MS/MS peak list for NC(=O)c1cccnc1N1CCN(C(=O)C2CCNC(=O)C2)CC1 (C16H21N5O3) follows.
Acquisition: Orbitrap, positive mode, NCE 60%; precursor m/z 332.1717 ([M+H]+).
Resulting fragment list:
| m/z | INTENSITY [%] |
| --- | --- |
| 55.0540 | 36 |
| 98.0597 | 72 |
| 126.0546 | 52 |
| 135.0549 | 44 |
| 147.0549 | 79 |
| 151.0862 | 44 |
| 165.0656 | 100 |
| 172.0867 | 62 |
